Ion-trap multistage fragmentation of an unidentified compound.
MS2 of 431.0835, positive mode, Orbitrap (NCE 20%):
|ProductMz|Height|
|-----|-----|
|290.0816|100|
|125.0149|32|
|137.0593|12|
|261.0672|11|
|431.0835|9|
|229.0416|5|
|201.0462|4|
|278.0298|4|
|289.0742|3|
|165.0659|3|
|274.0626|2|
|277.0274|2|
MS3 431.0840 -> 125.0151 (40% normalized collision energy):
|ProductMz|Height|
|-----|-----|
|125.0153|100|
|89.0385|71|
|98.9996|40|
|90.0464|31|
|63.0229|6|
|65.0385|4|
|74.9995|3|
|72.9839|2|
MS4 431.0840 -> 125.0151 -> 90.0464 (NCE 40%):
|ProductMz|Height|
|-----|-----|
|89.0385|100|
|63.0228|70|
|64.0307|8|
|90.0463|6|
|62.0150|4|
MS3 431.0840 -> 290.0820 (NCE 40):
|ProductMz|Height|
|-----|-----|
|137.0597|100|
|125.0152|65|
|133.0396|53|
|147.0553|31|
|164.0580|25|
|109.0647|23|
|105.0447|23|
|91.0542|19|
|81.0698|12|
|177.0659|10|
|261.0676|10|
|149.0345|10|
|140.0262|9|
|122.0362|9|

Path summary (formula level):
C21H20ClN2O4S+ -(C14H14N2O4S)-> C7H6Cl+ -(Cl)-> C7H6+
adduct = [M+H]+
formula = C21H19ClN2O4S
name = N'-{2-[(3-chlorobenzyl)oxy]-3-methoxybenzylidene}benzenesulfonohydrazide
smiles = COc1cccc(C=NNS(=O)(=O)c2ccccc2)c1OCc1cccc(Cl)c1
